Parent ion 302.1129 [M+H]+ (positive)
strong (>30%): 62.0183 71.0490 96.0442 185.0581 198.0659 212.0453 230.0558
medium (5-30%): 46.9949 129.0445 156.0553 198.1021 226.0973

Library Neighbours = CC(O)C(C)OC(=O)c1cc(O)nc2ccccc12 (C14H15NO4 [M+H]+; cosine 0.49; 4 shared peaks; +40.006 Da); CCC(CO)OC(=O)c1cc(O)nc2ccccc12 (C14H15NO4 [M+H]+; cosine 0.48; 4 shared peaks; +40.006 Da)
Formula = C15H15N3O4
Rdbe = 10
Smiles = COCCCn1c(C(=O)O)cc2c(=O)n3ccccc3nc21
Instrument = Orbitrap ID-X
Collision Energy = NCE 60%
